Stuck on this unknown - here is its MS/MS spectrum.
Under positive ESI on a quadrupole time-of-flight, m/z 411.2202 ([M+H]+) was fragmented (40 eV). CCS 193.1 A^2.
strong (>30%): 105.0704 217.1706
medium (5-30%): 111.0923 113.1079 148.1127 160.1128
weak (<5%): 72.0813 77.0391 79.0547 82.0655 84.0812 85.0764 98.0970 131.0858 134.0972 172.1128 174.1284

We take [M+H]+, so the intact neutral weighs 411.2202 - 1.0073 = 410.2129 Da.
Of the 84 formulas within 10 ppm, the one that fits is C23H27FN4O2 (+2.7 ppm, RDBE 12).
What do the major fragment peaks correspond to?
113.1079 C6H13N2+, loss of C17H15FN2O2
111.0923 C6H11N2+, loss of C17H17FN2O2
105.0704 C8H9+, loss of C15H19FN4O2
84.0812 C5H10N+, loss of C18H18FN3O2
Structural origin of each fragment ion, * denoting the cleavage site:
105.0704 *Cc1ccccc1C
The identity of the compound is Cc1ccccc1CN1CCCN(Cc2nc(COc3ccc(F)cc3)no2)CC1, formula C23H27FN4O2.
